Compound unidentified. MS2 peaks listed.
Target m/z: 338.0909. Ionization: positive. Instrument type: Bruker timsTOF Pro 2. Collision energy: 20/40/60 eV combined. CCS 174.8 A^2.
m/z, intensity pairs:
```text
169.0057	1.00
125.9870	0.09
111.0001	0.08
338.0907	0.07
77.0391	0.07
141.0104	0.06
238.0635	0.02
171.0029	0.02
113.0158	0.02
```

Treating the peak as [M+H]+ leaves a neutral of 338.0909 - 1.0073 = 337.0836 Da.
Neutral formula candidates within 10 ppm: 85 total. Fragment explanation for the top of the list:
C10H13F2N5O6 +0.7 ppm, 100%
C12H19NO8S +1.4 ppm, 100%
C15H16ClN3O4 +2.0 ppm, 100%
C13H15N5O4S -2.5 ppm, 100%
Although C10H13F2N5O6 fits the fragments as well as C15H16ClN3O4 does, the formula is C15H16ClN3O4 (+2.0 ppm, RDBE 9).
Peak-by-peak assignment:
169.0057 C8H6ClO2+, loss of C7H11N3O2
141.0104 C7H6ClO+, loss of C8H11N3O3
111.0001 C6H4Cl+, loss of C9H13N3O4
77.0391 C6H5+, loss of C9H12ClN3O4; phenyl
Q: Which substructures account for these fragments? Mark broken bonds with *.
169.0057 *C(=O)c1ccc(OC)c(Cl)c1
141.0104 *c1ccc(OC)c(Cl)c1
111.0001 *c1ccc(*)c(Cl)c1
Answer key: 3-chloro-4-methoxy-N-[(3S,4S)-4-(1H-pyrazol-4-yloxy)oxolan-3-yl]benzamide (C15H16ClN3O4); SMILES COc1ccc(C(=O)NC2COCC2Oc2cn[nH]c2)cc1Cl
